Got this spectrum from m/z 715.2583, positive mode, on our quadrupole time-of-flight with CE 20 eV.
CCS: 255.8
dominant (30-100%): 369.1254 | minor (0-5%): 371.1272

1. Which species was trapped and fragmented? [2M+Na]+
2. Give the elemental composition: C18H22N2O3S
